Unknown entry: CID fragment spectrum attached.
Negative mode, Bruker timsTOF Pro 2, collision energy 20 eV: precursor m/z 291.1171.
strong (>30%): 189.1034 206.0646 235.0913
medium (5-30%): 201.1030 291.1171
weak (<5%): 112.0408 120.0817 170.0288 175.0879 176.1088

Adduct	[M-H]-
Neutral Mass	292.1245
Precursor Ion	C15H19N2O2S-
Fragments	235.0913 C12H15N2OS-; 206.0646 C11H12NOS-; 201.1030 C12H13N2O-; 189.1034 C11H13N2O-; 176.1088 C11H14NO-; 175.0879 C10H11N2O-
Formula	C15H20N2O2S
Rdbe	7
Groups	amide, thioether, benzene ring
Smiles	CCC(=O)N1CSCC1C(=O)Nc1ccc(C)cc1C
